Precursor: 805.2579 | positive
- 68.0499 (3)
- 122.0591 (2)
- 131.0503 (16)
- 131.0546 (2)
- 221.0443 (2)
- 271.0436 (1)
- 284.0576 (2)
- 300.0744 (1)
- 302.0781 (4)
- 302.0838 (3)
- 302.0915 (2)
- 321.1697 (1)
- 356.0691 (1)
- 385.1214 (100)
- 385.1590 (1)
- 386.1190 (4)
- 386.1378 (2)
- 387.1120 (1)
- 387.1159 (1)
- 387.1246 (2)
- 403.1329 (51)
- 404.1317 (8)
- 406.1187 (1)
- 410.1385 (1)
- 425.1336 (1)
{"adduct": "[2M+H]+", "formula": "C20H22N2O5S", "fragments": "385.1214 C20H21N2O4S+; 131.0503 C9H7O+", "smiles": "O=C(O)c1ccc(CCNC(=O)c2cccc(S(=O)(=O)N3CCCC3)c2)cc1", "instrument": "Bruker timsTOF Pro 2", "collision_energy": "stepped 20/40/60 eV", "ccs": "266.0"}
